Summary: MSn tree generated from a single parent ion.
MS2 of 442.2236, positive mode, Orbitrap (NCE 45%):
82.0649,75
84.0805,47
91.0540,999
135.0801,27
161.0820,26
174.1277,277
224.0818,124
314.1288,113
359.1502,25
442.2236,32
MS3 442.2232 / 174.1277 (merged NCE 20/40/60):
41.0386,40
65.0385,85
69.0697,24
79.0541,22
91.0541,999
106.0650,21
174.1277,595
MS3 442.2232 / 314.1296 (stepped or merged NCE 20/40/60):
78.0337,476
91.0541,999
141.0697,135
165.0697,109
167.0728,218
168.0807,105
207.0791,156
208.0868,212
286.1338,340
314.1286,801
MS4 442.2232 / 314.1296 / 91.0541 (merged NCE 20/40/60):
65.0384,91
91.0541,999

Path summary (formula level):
C26H28N5O2+, minus C14H12N4O2 gives C12H16N+
1. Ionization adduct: [M+H]+
2. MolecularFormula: C26H27N5O2
3. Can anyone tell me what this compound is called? N-(1-BENZYLPIPERIDIN-4-YL)-2-{2-OXO-3-PHENYL-1H,2H,3H-IMIDAZO[4,5-B]PYRIDIN-1-YL}ACETAMIDE
4. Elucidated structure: c1ccnc2c1n(CC(=O)NC1CCN(Cc3ccccc3)CC1)c(=O)n2-c1ccccc1
